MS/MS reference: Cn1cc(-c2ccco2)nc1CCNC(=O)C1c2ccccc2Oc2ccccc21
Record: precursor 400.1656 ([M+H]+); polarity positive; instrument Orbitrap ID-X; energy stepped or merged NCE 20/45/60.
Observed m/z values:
strong (>30%): 175.0867 [C10H11N2O+] 181.0649 [C13H9O+] 400.1649 [C24H22N3O3+]
medium (5-30%): 94.0650 [C6H8N+] 147.0917 [C9H11N2+]
weak (<5%): 122.0601 [C7H8NO+] 146.0839 [C9H10N2+] 162.0789 [C9H10N2O+] 192.1133 [C10H14N3O+]
